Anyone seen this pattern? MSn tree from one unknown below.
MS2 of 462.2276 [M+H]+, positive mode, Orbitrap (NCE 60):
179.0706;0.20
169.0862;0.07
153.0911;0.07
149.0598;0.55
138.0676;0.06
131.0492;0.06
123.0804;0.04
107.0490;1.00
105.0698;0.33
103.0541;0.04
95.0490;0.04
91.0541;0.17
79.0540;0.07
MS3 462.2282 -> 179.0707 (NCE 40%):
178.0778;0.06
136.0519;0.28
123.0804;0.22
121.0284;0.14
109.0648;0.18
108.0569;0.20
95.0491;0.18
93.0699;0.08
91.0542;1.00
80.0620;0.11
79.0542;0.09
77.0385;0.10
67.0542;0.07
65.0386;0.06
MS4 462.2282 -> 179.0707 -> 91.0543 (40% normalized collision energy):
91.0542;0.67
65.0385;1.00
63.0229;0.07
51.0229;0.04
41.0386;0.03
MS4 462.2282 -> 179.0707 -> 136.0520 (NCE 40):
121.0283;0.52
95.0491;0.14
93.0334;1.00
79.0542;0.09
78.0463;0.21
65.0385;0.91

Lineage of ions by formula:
C28H32NO5+ -(C18H21NO2)-> C10H11O3+ -(C3H4O3)-> C7H7+
C28H32NO5+ -(C18H21NO2)-> C10H11O3+ -(C2H3O)-> C8H8O2+
Best-fit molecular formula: C28H31NO5. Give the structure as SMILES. COc1cc(C(=O)N(CCCc2ccccc2)Cc2ccc(CC(=O)O)cc2)cc(OC)c1C.
